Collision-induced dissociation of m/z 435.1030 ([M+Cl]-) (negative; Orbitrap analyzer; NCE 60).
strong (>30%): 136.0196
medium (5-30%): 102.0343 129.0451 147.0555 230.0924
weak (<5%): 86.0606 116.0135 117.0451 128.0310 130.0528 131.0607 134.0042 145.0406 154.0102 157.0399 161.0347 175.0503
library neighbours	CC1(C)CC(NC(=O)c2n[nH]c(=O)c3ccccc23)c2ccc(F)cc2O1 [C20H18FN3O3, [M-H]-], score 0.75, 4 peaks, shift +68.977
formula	C20H18F2N4O3
fragments	230.0924 C12H12N3O2-, 147.0555 C8H7N2O-, 129.0451 C8H5N2-
smiles	O=C(Cn1nc(C(=O)N2CCOCC2)c2ccccc21)Nc1ccc(F)cc1F
name	N-(2,4-DIFLUOROPHENYL)-2-[3-(MORPHOLINE-4-CARBONYL)-1H-INDAZOL-1-YL]ACETAMIDE
